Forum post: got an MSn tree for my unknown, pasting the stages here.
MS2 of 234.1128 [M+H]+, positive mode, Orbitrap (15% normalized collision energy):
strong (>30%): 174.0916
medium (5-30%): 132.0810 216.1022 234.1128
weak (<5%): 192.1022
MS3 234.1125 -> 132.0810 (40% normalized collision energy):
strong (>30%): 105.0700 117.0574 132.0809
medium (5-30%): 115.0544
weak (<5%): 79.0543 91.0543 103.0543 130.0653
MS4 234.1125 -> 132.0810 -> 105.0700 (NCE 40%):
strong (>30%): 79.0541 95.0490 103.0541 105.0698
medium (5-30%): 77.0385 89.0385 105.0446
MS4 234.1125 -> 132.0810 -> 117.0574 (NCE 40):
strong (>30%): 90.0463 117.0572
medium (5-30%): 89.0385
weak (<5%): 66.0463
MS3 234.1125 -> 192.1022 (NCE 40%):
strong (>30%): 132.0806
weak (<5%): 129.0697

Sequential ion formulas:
C13H16NO3+ -(C4H6O3)-> C9H10N+ -(CHN)-> C8H9+
C13H16NO3+ -(C4H6O3)-> C9H10N+ -(CH3)-> C8H7N+
C13H16NO3+ -(C2H2O)-> C11H14NO2+
Give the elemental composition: C13H15NO3. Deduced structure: c12ccccc1C(CC(=O)O)N(C(C)=O)CC2.
